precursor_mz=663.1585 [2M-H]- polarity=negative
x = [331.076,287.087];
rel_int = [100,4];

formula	C16H16N2O4S
fragments	331.076 C16H15N2O4S-
instrument	Bruker timsTOF Pro 2
collision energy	40 eV
ccs	236.8
